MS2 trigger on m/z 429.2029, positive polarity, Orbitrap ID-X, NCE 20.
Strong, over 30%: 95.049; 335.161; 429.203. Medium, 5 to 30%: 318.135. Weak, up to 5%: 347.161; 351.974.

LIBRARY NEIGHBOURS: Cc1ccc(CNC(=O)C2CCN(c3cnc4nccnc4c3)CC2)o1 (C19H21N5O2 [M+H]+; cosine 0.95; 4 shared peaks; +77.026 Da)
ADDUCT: [M+H]+
NEUTRAL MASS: 428.1961
FORMULA: C24H24N6O2
RDBE: 16
SMILES: c1c(-c2cc3c4nnc(CCC(=O)NCc5ccc(C)o5)n4ccn3n2)ccc(C)c1C
